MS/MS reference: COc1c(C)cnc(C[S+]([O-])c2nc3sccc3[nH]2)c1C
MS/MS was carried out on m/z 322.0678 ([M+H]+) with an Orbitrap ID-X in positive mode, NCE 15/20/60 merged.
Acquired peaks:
INTENSE (>30%):
136.076	151.099	168.102	198.058
MODERATE (5-30%):
120.081	121.089	122.096	150.091
